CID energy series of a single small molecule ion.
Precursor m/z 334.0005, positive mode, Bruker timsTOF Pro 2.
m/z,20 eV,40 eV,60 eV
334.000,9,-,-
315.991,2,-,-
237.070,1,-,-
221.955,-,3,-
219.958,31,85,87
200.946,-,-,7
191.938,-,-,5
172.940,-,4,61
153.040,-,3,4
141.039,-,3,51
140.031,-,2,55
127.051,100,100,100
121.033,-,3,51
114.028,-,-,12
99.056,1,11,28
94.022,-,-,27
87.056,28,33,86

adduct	[M+H]+
fragments	219.958 C7H5BrF2N+; 172.940 C6H3BrF+; 141.039 C7H5F2N+; 140.031 C7H4F2N+; 127.051 C5H7N2O2+; 99.056 C4H7N2O+; 87.056 C3H7N2O+
formula	C11H10BrF2N3O2
smiles	N1(C(=O)CNc2cc(Br)c(F)cc2F)CCNC1=O
